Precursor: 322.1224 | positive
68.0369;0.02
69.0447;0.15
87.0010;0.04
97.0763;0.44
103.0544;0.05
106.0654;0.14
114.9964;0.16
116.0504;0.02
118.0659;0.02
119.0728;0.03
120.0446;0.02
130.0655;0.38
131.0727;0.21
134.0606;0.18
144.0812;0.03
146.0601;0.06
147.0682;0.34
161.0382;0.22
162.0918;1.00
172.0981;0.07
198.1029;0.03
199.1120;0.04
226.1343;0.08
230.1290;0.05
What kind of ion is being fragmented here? [M+H]+
Top-ranked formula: C15H19N3O3S
What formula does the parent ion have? C15H20N3O3S+
Note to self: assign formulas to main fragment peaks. 162.0918 C10H12NO+, 130.0655 C9H8N+, 97.0763 C5H9N2+
Functional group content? methoxy; aniline nitrogen; sulfonamide; benzene ring; imidazole
Structural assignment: CCn1cncc1S(=O)(=O)N1CCCc2cccc(OC)c21
Instrument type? Bruker timsTOF Pro 2
Energy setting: 40 eV
CCS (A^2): 169.2
